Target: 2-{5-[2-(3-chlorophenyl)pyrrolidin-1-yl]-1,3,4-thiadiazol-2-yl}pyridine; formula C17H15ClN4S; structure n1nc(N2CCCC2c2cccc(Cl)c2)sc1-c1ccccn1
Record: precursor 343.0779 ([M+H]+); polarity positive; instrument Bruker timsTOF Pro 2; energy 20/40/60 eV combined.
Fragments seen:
{"masses": [105.0453, 115.0552, 125.0163, 127.0553, 128.0630, 129.0707, 130.0784, 162.0132, 165.0475, 179.0398, 191.0396, 343.0792], "heights": [3, 7, 12, 3, 9, 21, 26, 2, 13, 3, 8, 100]}
Ion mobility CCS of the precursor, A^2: 177.6
